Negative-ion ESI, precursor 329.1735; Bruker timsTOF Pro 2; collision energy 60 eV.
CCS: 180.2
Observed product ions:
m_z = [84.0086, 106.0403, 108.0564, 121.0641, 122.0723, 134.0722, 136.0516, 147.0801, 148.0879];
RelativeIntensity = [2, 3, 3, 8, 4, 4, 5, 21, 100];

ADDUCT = [M-H]-
FORMULA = C16H22N6O2
GROUPS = amide, pyrazole
SMILES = Cc1cnn(C)c1C(=O)NCC1CCC(c2nc(C3CC3)n[nH]2)O1
NAME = N-{[(2R,5S)-5-(3-cyclopropyl-1H-1,2,4-triazol-5-yl)oxolan-2-yl]methyl}-1,4-dimethyl-1H-pyrazole-5-carboxamide
